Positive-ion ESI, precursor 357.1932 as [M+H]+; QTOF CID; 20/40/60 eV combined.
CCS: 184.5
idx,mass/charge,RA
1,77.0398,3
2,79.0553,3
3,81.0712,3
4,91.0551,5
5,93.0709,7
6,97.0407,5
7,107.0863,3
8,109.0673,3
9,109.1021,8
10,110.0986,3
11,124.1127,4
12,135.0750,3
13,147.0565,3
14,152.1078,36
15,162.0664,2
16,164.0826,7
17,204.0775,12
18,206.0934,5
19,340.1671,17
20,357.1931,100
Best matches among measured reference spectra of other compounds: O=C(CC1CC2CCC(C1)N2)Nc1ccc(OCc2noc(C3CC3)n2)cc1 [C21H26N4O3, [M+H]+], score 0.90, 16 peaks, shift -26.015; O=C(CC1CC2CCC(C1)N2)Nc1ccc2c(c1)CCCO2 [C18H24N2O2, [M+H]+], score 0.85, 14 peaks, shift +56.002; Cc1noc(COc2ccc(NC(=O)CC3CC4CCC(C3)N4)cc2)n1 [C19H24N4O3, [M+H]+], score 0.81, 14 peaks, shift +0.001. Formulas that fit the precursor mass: C16H25FN4O4 (-0.2 ppm), C14H27F3N4OS (+0.4 ppm), C19H24N4O3 (+3.0 ppm), C14H24F4N4O2 (+6.7 ppm), C17H23F3N4O (+9.9 ppm); 50 CHNOPSFCl formulas within 10 ppm. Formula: C19H24N4O3. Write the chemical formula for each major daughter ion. 340.1671 C19H22N3O3+, 204.0775 C10H10N3O2+, 152.1078 C9H14NO+. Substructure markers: 77.0398 = phenyl. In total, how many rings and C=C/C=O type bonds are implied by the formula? 10. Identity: 2-{8-azabicyclo[3.2.1]octan-3-yl}-N-{4-[(5-methyl-1,2,4-oxadiazol-3-yl)methoxy]phenyl}acetamide. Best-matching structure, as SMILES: Cc1nc(COc2ccc(NC(=O)CC3CC4CCC(C3)N4)cc2)no1.
